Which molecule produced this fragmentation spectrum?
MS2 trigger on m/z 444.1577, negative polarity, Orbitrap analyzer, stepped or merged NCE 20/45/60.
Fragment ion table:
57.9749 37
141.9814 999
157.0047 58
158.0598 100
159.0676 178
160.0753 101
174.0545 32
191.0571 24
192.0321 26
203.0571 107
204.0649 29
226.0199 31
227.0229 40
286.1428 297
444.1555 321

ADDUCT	[M-H]-
FRAGMENTS	203.0571 C11H9NO3-; 174.0545 C10H8NO2-; 160.0753 C10H10NO-; 158.0598 C10H8NO-; 157.0047 C7H6ClO2-; 141.9814 C6H3ClO2-
FORMULA	C24H28ClNO5
RDBE	11
SMILES	COc1cc(C2C(C(=O)OC3CCCCC3)=C(C)NC3=C2C(=O)CCC3)cc(Cl)c1O
